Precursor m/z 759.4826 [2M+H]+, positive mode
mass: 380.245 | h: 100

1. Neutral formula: C22H29N5O
2. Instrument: Bruker timsTOF Pro 2
3. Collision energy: 20 eV
4. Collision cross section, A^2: 273.9
